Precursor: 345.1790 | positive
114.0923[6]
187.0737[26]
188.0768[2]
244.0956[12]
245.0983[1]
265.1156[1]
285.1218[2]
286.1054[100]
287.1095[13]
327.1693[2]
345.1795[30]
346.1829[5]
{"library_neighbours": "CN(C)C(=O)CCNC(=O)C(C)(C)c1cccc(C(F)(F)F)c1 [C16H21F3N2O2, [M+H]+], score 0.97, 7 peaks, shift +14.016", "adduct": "[M+H]+", "formula": "C17H23F3N2O2", "fragments": "286.1054 C14H15F3NO2+; 244.0956 C12H13F3NO+; 187.0737 C10H10F3+; 114.0923 C6H12NO+", "smiles": "CC(C)NC(=O)CCNC(=O)C(C)(C)c1cccc(C(F)(F)F)c1", "instrument": "Bruker timsTOF Pro 2", "collision_energy": "20 eV", "ccs": "184.5"}
